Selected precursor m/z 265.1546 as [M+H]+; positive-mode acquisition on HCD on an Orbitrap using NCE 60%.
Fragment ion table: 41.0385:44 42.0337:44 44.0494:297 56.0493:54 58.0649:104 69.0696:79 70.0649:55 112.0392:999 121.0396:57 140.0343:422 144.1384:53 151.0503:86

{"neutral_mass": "264.1474", "formula": "C14H20N2O3", "smiles": "CC(C)C1CN(C(=O)c2ncccc2O)CCCO1"}
